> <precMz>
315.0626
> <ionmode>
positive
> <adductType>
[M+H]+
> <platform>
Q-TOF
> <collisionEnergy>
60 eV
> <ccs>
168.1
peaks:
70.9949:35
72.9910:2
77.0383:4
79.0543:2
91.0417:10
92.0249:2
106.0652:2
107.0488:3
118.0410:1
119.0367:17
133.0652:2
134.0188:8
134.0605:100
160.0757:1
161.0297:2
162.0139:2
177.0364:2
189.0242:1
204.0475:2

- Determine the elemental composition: C16H14N2OS2
- Give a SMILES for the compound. COc1ccc(-c2nc(CSc3ccccn3)cs2)cc1
